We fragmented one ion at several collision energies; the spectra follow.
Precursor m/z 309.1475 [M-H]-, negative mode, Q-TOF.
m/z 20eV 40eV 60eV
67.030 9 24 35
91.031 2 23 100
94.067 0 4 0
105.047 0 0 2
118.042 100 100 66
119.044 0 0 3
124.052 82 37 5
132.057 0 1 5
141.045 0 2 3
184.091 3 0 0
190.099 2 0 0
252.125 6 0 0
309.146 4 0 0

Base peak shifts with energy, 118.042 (C6H4N3-) first, then 91.031 (C5H3N2-) at the top of the ramp.
1. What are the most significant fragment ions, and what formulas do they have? 124.052 C5H6N3O-, 118.042 C6H4N3-, 91.031 C5H3N2-, 67.030 C3H3N2-
2. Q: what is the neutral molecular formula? C16H18N6O
3. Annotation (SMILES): CNC(=O)c1ccn(C2CCCN(c3ccc(C#N)cn3)C2)n1
